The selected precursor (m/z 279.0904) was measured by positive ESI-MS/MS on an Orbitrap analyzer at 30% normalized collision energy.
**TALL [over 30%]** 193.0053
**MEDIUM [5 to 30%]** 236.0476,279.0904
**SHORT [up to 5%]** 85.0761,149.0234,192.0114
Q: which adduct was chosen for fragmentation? [M+H]+. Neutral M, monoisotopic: 278.0822. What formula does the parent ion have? C14H16ClN2O2+. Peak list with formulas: 236.0476 C12H11ClNO2+, 193.0053 C10H6ClO2+. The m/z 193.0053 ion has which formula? C10H6ClO2+. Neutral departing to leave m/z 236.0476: C2H5N. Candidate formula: C14H15ClN2O2. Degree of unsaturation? 8. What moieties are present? amide; secondary amine; benzene ring; piperazine; furan; aryl chloride. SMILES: Cc1c(C(=O)N2CCNCC2)oc2c(Cl)cccc12.
